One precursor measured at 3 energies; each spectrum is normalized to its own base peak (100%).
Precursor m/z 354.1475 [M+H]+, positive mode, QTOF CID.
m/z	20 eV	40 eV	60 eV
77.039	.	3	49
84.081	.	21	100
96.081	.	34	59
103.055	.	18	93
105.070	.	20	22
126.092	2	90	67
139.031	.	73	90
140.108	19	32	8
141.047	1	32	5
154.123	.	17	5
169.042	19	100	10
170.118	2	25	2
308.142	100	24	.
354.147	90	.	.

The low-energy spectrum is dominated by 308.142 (C17H23ClNO2+), the high-energy spectrum by 84.081 (C5H10N+).
What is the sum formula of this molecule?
C18H24ClNO4
Please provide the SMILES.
Cc1cc(OCC(=O)N2CCCC(CCC(=O)O)C2)cc(C)c1Cl
